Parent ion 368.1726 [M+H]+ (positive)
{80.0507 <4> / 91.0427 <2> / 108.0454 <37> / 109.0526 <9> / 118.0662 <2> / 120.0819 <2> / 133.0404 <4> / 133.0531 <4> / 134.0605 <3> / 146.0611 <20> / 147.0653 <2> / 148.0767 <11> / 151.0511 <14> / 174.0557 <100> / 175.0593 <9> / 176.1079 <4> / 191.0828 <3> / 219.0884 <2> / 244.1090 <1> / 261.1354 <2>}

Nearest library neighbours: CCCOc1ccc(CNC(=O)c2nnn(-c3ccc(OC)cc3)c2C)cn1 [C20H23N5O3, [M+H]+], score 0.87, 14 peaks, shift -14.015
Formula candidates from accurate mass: C16H28ClF2N3S (-2.0 ppm), C19H21N5O3 (+2.4 ppm), C15H26FNO8 (+2.9 ppm), C10H24F3N5O6 (-6.9 ppm), C19H26FNO3S (+9.8 ppm); 56 CHNOPSFCl formulas within 10 ppm
Molecular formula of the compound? C19H21N5O3
Any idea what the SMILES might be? Cc1c(C(=O)NCc2ccc(O)nc2)nnn1-c1ccc(OC(C)C)cc1
MS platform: Bruker timsTOF Pro 2
Collision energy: 40 eV
Collision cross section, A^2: 209.6
